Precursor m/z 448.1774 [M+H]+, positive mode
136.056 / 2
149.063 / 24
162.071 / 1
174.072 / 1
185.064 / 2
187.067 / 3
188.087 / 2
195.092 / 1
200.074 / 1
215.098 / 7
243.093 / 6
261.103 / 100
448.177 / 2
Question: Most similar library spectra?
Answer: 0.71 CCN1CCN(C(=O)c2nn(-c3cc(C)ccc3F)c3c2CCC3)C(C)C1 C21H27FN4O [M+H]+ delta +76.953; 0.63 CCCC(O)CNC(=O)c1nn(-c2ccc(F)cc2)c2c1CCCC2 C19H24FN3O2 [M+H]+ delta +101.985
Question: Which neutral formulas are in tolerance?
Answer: C19H23ClFN9O (+0.7 ppm), C24H22FN5O3 (-1.2 ppm), C22H21F4N5O (+4.2 ppm), C24H27F2NO3S (+4.8 ppm); 92 CHNOPSFCl formulas within 5 ppm
Question: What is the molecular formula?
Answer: C24H22FN5O3
Question: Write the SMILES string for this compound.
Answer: Cc1ccc(-n2nc(C(=O)Nc3cccc(C4(C)NC(=O)NC4=O)c3)c3c2CCC3)c(F)c1
Question: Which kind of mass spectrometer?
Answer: Orbitrap ID-X
Question: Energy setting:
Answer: stepped or merged NCE 20/30/60
